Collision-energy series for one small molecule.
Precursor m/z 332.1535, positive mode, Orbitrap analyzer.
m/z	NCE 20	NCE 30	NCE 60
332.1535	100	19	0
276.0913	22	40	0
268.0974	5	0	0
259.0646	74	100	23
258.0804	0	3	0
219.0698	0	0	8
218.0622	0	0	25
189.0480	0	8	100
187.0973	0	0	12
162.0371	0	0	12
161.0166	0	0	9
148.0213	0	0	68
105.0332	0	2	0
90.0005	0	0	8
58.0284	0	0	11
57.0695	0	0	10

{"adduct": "[M+H]+", "fragments": "276.0913 C12H14N5OS+, 259.0646 C12H11N4OS+, 187.0973 C10H11N4+, 58.0284 C2H4NO+", "formula": "C16H21N5OS", "smiles": "c1ccc(N2CCn3c(SCC(=O)NC(C)(C)C)nnc32)cc1"}
